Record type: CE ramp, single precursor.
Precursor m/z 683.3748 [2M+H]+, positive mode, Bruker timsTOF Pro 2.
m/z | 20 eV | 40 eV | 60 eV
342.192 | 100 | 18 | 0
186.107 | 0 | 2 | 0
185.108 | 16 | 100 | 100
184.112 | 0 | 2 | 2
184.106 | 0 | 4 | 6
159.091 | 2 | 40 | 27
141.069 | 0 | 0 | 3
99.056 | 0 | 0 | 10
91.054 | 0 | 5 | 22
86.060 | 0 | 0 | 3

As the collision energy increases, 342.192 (C18H24N5O2+) gives way to 185.108 (C12H13N2+) as the dominant ion.
Question: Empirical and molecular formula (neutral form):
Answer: C18H23N5O2
Question: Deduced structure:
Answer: C(c1ccccc1)n1cc(C(C)NC(=O)N2CCNC(=O)CC2)cn1
